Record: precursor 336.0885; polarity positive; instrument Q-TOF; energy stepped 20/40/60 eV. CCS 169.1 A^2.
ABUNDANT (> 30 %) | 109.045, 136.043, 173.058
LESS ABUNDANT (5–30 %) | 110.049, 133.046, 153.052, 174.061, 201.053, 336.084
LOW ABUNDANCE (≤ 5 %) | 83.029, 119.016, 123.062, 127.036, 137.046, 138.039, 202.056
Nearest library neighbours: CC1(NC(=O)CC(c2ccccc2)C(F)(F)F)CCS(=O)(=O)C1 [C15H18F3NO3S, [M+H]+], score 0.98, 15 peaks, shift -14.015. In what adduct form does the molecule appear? [M+H]+. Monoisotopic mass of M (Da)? 335.0803. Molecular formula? C14H16F3NO3S. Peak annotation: 201.053 C10H8F3O+; 173.058 C9H8F3+; 153.052 C9H7F2+; 136.043 C4H10NO2S+. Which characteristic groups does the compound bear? amide; sulfone; benzene ring; trifluoromethyl. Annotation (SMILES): C1(NC(=O)CC(c2ccccc2)C(F)(F)F)CCS(=O)(=O)C1.
